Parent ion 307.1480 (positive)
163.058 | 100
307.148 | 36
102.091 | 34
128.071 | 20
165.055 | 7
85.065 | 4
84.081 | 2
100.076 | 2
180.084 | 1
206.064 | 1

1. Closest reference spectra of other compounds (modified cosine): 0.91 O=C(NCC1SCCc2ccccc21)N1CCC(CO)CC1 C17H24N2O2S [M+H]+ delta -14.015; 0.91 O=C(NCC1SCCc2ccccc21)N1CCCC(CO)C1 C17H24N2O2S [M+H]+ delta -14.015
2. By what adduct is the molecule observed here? [M+H]+
3. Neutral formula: C16H22N2O2S
4. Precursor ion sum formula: C16H23N2O2S+
5. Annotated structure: O=C(NCC1SCCc2ccccc21)N1CCCC1CO
6. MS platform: Bruker timsTOF Pro 2
7. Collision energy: 20 eV
8. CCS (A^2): 172.0
